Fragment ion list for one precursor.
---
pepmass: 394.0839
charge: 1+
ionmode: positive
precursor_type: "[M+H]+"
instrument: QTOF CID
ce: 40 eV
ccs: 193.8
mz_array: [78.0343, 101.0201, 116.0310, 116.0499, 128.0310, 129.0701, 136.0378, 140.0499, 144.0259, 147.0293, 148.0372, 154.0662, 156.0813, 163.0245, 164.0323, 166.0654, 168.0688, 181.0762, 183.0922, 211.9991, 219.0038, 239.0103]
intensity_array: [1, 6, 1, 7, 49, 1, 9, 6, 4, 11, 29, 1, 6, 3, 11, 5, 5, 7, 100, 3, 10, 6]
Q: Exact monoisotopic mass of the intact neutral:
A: 393.0759
Q: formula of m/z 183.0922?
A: C12H11N2+
Q: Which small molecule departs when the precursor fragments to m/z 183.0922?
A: C6H4F3NO2S
Q: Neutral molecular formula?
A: C18H14F3N3O2S
Q: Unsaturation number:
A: 12
Q: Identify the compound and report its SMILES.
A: FC(F)(F)c1ncccc1S(=O)(=O)N1CC=C(c2ccc(C#N)cc2)CC1
